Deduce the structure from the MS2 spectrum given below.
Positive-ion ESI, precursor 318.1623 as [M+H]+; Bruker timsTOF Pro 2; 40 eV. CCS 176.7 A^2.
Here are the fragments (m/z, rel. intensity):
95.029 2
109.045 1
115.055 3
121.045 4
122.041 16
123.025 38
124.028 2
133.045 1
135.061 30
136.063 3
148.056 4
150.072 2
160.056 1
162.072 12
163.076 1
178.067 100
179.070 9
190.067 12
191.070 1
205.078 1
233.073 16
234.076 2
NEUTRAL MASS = 317.1540
PRECURSOR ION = C17H21FN3O2+
FRAGMENTS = 233.073 C12H10FN2O2+, 190.067 C11H9FNO+, 178.067 C10H9FNO+, 162.072 C10H9FN+, 148.056 C9H7FN+
FORMULA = C17H20FN3O2
RDBE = 9
GROUPS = urea; benzene ring; aryl fluoride
SMILES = O=C(NCCc1coc(-c2ccc(F)cc2)n1)NC1CCCC1
